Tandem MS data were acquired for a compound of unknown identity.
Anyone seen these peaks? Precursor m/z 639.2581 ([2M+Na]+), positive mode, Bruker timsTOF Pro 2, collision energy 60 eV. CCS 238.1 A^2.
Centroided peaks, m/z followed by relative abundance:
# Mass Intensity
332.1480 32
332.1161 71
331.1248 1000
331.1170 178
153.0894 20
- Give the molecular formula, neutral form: C13H19F3N2O3
- functional_groups: amide, lactam, alcohol, trifluoromethyl
- Proposed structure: CC1(O)CC(NC(=O)C2CCCN(CC(F)(F)F)C2=O)C1
- Name: 2-oxo-N-[(1r,3s)-3-hydroxy-3-methylcyclobutyl]-1-(2,2,2-trifluoroethyl)piperidine-3-carboxamide
